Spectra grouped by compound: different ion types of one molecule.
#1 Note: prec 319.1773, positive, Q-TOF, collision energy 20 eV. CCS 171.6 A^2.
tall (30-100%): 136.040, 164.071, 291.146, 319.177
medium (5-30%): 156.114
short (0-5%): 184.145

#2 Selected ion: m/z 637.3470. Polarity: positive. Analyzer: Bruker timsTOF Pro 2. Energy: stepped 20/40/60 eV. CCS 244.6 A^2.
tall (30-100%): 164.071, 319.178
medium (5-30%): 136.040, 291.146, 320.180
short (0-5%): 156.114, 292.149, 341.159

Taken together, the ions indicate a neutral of 318.1700 from 319.1773 as [M+H]+, 318.1699 from 637.3470 as [2M+H]+.
{"formula": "C16H22N4O3", "fragments": "from the [M+H]+ precursor, 291.146 C14H19N4O3+; 164.071 C9H10NO2+; 156.114 C7H14N3O+; 136.040 C7H6NO2+", "smiles": "CCOc1nccc(C)c1C(=O)N1CCC2C(C1)NC(=O)N2C", "name": "(3aR,7aS)-5-(2-ethoxy-4-methylpyridine-3-carbonyl)-1-methyl-octahydro-1H-imidazo[4,5-c]pyridin-2-one"}
